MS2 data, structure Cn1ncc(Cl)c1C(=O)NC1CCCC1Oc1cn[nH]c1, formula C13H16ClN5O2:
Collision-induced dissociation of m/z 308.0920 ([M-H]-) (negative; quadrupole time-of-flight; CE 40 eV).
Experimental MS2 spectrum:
72.9729 3
82.0169 100
87.9955 75
94.0313 4
95.0263 6
115.0065 27
137.0711 14
164.0833 4
176.0799 5
192.0755 5
Collision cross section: 168.3
